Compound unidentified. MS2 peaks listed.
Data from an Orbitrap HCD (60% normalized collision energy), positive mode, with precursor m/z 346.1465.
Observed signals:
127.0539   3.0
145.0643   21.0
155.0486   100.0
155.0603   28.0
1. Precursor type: [M+H]+
2. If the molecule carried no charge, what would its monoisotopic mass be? 345.1399
3. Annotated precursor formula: C19H24NO3S+
4. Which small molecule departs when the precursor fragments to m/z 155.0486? C8H17NO2S
5. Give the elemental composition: C19H23NO3S
6. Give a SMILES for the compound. N1(C(=O)c2ccc3ccccc3c2)CCC(S(=O)(=O)C(C)(C)C)C1
